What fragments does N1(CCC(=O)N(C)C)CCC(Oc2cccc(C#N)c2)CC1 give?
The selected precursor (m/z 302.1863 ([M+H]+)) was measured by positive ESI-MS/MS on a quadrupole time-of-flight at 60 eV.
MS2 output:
* 116.0501 -> 100 = C8H6N+
* 132.0447 -> 74 = C8H6NO+
* 102.0342 -> 71 = C7H4N+
* 96.0812 -> 70 = C6H10N+
* 82.0657 -> 44 = C5H8N+
* 120.0449 -> 43 = C7H6NO+
* 104.0502 -> 26 = C7H6N+
* 127.0550 -> 24 = C10H7+
* 130.0404 -> 22
* 144.0448 -> 21 = C9H6NO+
* 117.0699 -> 19 = C9H9+
* 89.0393 -> 14 = C7H5+
* 115.0546 -> 13 = C9H7+
* 77.0390 -> 11 = C6H5+
* 172.0755 -> 11 = C11H10NO+
* 68.0499 -> 9 = C4H6N+
